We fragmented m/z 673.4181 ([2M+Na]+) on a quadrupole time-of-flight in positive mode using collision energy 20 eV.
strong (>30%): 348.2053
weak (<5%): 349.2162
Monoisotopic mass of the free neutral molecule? 325.2154. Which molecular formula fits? C20H27N3O. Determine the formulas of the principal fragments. 348.2053 C20H27N3NaO+.
